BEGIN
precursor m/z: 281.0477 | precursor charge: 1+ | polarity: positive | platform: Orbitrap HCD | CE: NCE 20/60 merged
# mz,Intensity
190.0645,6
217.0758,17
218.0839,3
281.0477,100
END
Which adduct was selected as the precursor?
[M+H]+
Possible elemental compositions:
C16H9ClN2O (+0.3 ppm), C9H8F4N4S (-0.6 ppm), C6H15ClFN2O5P (+4.7 ppm); 26 CHNOPSFCl formulas within 5 ppm
State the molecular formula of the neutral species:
C16H9ClN2O
The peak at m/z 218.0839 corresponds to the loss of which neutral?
CClO
Q: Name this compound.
6-chlorobenzo[a]phenazin-5-ol
Output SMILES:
Oc1c(Cl)c2nc3ccccc3nc2c2ccccc12
